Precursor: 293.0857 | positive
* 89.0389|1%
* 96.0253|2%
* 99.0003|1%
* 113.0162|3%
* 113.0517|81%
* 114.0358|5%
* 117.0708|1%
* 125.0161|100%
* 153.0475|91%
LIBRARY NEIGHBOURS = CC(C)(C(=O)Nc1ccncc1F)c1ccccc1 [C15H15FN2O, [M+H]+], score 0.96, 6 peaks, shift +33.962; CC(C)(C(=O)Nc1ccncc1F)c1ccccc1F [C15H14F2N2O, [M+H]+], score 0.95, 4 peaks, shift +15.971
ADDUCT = [M+H]+
FORMULA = C15H14ClFN2O
FRAGMENTS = 113.0517 C5H6FN2+
SMILES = c1(F)cnccc1NC(=O)C(C)(C)c1ccc(Cl)cc1
INSTRUMENT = Bruker timsTOF Pro 2
COLLISION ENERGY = 40 eV
CCS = 169.2
